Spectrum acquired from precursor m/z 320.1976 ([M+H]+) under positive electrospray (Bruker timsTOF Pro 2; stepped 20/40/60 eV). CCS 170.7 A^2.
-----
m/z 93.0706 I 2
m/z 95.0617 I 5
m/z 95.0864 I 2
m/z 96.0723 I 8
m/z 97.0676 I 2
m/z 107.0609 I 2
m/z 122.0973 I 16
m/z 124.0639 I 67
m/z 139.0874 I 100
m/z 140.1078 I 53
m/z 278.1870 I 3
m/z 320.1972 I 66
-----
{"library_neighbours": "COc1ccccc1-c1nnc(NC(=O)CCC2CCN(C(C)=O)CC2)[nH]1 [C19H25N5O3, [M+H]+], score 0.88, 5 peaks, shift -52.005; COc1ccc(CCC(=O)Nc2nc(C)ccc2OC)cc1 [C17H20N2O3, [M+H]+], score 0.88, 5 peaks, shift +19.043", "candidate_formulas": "C14H26FN3O4 (-1.3 ppm), C17H25N3O3 (+2.3 ppm), C15H27F2N3S (+3.0 ppm), C10H22FN9O2 (+7.1 ppm), C15H24F3N3O (+10.0 ppm); 17 CHNOPSFCl formulas within 10 ppm", "formula": "C17H25N3O3", "groups": "amide; methoxy; pyridine; piperidine", "smiles": "COc1ncc(C)cc1NC(=O)CCC1CCN(C(C)=O)CC1"}
